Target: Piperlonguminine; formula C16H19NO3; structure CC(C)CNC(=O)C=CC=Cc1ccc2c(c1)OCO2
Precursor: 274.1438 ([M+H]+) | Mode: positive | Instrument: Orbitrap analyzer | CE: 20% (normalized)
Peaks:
strong (>30%): 135.044 [C8H7O2+] 201.055 [C12H9O3+] 274.144 [C16H20NO3+]
weak (<5%): 57.070 [C4H9+] 145.065 [C10H9O+] 171.044 [C11H7O2+] 173.060 [C11H9O2+] 175.075 [C11H11O2+] 206.118
